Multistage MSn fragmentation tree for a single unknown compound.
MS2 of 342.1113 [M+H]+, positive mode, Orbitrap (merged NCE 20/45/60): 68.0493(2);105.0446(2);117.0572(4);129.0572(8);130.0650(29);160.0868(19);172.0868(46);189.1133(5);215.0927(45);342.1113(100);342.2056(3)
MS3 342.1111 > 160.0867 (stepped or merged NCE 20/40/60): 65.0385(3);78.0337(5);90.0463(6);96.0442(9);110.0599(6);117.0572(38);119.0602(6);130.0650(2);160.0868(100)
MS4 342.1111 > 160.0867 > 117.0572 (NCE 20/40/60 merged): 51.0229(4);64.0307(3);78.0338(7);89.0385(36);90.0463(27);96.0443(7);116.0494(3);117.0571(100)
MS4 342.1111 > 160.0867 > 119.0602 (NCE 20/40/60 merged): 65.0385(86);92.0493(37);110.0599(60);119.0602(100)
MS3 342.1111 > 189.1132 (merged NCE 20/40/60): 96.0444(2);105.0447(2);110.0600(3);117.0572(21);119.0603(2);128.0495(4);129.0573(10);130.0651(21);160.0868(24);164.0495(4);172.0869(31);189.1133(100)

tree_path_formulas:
C17H17ClN5O+ -(C8H7ClN2O)-> C9H10N3+ -(CH3N2)-> C8H7N+
C17H17ClN5O+ -(C8H7ClN2O)-> C9H10N3+ -(C2H3N)-> C7H7N2+
C17H17ClN5O+ -(C7H4ClNO)-> C10H13N4+
- What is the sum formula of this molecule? C17H16ClN5O
- SMILES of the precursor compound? Cn1nc(-c2ccccn2)cc1CNC(=O)Nc1ccccc1Cl
